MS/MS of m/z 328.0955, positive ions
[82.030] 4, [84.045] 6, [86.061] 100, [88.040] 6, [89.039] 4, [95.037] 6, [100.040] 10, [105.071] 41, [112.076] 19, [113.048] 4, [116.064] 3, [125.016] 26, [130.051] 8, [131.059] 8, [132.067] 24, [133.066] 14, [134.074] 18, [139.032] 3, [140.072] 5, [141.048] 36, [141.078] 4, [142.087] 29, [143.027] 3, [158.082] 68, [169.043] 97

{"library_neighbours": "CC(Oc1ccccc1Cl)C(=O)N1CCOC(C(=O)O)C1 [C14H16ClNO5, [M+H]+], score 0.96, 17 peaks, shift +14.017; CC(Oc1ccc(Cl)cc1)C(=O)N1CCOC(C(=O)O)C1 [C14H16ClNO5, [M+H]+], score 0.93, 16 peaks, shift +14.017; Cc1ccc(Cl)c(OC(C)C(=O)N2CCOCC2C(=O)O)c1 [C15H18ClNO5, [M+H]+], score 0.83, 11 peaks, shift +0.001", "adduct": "[M+H]+", "neutral_mass": "327.0874", "formula": "C15H18ClNO5", "precursor_ion": "C15H19ClNO5+", "smiles": "O=C(C(C)Oc1cc(C)ccc1Cl)N1CCOC(C(=O)O)C1", "name": "4-[2-(2-chloro-5-methylphenoxy)propanoyl]morpholine-2-carboxylic acid", "instrument": "Bruker timsTOF Pro 2", "collision_energy": "40 eV", "ccs": "170.8"}
